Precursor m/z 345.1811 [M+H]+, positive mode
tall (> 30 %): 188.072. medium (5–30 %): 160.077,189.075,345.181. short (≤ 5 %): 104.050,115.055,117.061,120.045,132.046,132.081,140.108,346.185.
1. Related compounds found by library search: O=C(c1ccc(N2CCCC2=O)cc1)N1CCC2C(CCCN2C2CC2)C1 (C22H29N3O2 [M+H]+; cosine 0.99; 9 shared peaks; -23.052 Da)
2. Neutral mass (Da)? 344.1736
3. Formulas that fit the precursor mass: C19H24N2O4 (+0.6 ppm), C9H23ClF2N10 (-7.4 ppm), C12H29N2O7P (+7.5 ppm), C11H25FN4O7 (+9.0 ppm); 52 CHNOPSFCl formulas within 10 ppm
4. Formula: C19H24N2O4
5. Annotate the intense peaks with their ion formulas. 188.072 C11H10NO2+, 160.077 C10H10NO+, 140.108 C8H14NO+
6. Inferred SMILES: O=C(O)CCC1CCCCN1C(=O)c1ccc(N2CCCC2=O)cc1
7. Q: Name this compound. 3-{1-[4-(2-oxopyrrolidin-1-yl)benzoyl]piperidin-2-yl}propanoic acid
8. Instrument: Bruker timsTOF Pro 2
9. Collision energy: stepped 20/40/60 eV
10. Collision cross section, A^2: 186.5
